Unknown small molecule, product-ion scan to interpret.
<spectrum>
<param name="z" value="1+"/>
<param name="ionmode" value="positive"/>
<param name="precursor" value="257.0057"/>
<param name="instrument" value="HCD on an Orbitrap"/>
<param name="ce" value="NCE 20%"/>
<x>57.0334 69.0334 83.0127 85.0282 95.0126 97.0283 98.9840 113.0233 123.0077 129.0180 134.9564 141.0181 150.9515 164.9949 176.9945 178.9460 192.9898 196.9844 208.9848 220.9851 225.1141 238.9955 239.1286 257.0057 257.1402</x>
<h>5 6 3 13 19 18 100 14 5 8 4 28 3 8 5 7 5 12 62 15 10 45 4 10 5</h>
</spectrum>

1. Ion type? [M+H]+
2. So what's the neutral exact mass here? 255.9984
3. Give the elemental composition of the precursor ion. C6H10O9P+
4. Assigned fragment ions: 238.9955 C6H8O8P+, 220.9851 C6H6O7P+, 208.9848 C5H6O7P+, 141.0181 C6H5O4+, 113.0233 C5H5O3+, 98.9840 H4O4P+, 97.0283 C5H5O2+, 95.0126 C5H3O2+
5. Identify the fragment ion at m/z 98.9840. H4O4P+
6. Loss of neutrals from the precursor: H2O (water) to 238.9955; H4O2 (two waters) to 220.9851
7. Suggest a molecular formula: C6H9O9P
8. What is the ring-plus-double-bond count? 3
9. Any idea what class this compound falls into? Furanones
10. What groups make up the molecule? lactone, alcohol, phosphate
11. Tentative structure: O=C1OC(C(O)CO)C(O)=C1OP(=O)(O)O
12. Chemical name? L-Ascorbic acid 2-phosphate
